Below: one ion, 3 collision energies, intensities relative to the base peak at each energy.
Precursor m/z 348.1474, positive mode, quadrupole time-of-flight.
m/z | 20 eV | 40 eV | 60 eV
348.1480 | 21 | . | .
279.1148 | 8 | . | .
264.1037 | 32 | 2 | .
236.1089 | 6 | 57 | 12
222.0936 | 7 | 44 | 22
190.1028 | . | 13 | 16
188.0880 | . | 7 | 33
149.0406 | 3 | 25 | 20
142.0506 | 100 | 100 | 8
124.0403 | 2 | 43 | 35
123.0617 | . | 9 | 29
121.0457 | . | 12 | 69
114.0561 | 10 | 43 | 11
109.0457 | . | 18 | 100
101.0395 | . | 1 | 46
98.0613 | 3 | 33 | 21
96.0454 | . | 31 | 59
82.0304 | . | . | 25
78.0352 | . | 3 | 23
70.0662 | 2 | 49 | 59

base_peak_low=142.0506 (C6H8NO3+); base_peak_high=109.0457 (C7H6F+)
Adduct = [M+H]+
Fragments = 264.1037 C14H15FNO3+, 236.1089 C13H15FNO2+, 222.0936 C12H13FNO2+, 190.1028 C12H13FN+, 188.0880 C12H11FN+, 149.0406 C9H6FO+, 142.0506 C6H8NO3+, 123.0617 C8H8F+
Formula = C16H18FN5O3
Smiles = c1(C)nnnn1C(Cc1ccc(F)cc1)C(=O)N1CCC(C(=O)O)C1
